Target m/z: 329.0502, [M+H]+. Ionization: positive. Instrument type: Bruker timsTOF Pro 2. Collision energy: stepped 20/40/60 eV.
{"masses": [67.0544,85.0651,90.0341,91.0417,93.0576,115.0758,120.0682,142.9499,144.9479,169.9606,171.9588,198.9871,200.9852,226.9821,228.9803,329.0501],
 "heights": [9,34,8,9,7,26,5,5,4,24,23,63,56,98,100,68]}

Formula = C13H17BrN2O3
Rdbe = 6
Smiles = Cc1cc(NC(=O)COCC2CCCO2)ncc1Br
Name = N-(5-bromo-4-methylpyridin-2-yl)-2-[(oxolan-2-yl)methoxy]acetamide
